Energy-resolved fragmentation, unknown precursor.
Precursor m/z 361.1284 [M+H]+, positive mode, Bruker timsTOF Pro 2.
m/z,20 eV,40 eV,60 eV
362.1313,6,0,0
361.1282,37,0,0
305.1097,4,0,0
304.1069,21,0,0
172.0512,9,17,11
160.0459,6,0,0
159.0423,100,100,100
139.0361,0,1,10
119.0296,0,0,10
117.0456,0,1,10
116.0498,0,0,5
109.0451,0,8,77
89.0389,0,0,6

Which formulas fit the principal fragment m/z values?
172.0512 C9H6N3O+; 159.0423 C8H6F3+; 109.0451 C7H6F+
Based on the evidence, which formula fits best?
C18H15F3N4O
What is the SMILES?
CN(Cc1ccc(C(F)(F)F)cc1)C(=O)c1cnn(-c2ccccc2)n1
What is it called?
N-methyl-2-phenyl-N-{[4-(trifluoromethyl)phenyl]methyl}-2H-1,2,3-triazole-4-carboxamide
